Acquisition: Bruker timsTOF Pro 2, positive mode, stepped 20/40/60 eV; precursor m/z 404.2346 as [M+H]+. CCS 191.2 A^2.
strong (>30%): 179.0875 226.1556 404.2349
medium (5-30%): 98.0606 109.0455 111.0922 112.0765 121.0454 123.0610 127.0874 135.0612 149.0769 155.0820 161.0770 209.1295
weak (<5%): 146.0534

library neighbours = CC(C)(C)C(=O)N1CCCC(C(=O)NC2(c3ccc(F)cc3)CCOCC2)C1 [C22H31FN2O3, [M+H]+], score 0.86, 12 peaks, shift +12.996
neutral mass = 403.2271
formula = C22H30FN3O3
diagnostic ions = 109.0455 = fluorobenzyl
smiles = O=C(NC1(c2ccc(F)cc2)CCOCC1)C1CCN(C(=O)N2CCCC2)CC1
name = N-[4-(4-fluorophenyl)oxan-4-yl]-1-(pyrrolidine-1-carbonyl)piperidine-4-carboxamide
